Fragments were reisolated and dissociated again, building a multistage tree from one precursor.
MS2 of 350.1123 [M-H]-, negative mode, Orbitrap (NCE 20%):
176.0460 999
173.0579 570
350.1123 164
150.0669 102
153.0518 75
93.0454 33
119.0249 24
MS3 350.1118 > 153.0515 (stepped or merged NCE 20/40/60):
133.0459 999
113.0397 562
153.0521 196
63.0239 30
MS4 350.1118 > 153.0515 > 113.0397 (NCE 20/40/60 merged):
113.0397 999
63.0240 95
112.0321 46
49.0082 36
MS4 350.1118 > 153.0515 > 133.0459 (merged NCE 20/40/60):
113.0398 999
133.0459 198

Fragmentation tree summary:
C17H15F3N3O2- -(C8H8FN3O2)-> C9H7F2- -(F2H2)-> C9H5-
C17H15F3N3O2- -(C8H8FN3O2)-> C9H7F2- -(FH)-> C9H6F-
Formula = C17H16F3N3O2
Smiles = CNC(=O)c1ccc(NC(=O)C(C)c2ccc(C(F)(F)F)cc2)nc1
Name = N-methyl-6-{2-[4-(trifluoromethyl)phenyl]propanamido}pyridine-3-carboxamide
